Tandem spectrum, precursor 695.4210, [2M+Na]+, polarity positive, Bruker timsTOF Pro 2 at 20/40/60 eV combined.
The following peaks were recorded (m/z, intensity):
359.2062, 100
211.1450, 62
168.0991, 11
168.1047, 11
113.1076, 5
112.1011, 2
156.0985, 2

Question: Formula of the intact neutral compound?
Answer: C17H28N4O3
Question: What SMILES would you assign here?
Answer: CC(C)(C)c1nc(CN2CCCN(C(=O)C3CCCO3)CC2)no1
